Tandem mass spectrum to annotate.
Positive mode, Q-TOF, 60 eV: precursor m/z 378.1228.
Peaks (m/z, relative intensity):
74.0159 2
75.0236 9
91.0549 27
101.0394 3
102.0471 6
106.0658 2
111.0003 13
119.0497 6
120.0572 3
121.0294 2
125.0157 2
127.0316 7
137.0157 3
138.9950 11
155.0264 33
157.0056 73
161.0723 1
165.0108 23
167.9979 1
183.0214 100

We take [M+H]+, so the intact neutral weighs 378.1228 - 1.0073 = 377.1155 Da.
Formula: C18H20ClN3O4, +3.4 ppm, RDBE 10 (one of 118 candidates at 10 ppm).
Key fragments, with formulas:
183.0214 C9H8ClO2+, loss of C9H13N3O2
165.0108 C9H6ClO+, loss of C9H15N3O3
157.0056 C7H6ClO2+, loss of C11H15N3O2
155.0264 C8H8ClO+, loss of C10H13N3O3
138.9950 C7H4ClO+, loss of C11H17N3O3
127.0316 C7H8Cl+, loss of C11H13N3O4
111.0003 C6H4Cl+, loss of C12H17N3O4
91.0549 C7H7+, loss of C11H14ClN3O4; benzyl/tropylium
75.0236 C6H3+, loss of C12H18ClN3O4
The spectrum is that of N-[(8-chloro-2,3-dihydro-1,4-benzodioxin-6-yl)methyl]-5-(piperidin-4-yl)-1,3-oxazole-4-carboxamide, C18H20ClN3O4, SMILES O=C(NCc1cc(Cl)c2c(c1)OCCO2)c1ncoc1C1CCNCC1.
